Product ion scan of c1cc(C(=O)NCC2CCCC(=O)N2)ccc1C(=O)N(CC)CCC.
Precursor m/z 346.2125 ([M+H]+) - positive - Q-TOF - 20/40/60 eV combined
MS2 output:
77.0391		5 "C6H5+",
91.0545		3 "C7H7+",
103.0184		3 "C7H3O+",
104.0261		6,
105.0340		23 "C7H5O+",
105.0708		4,
133.0895		5 "C9H11N+",
147.0683		3 "C9H9NO+",
161.0842		5 "C10H11NO+",
162.0556		3 "C9H8NO2+",
162.1283		5 "C11H16N+",
190.1234		3 "C12H16NO+",
218.1184		100 "C13H16NO2+",
259.1082		16 "C14H15N2O3+",
328.2024		64 "C19H26N3O2+",
346.2131		50 "C19H28N3O3+"
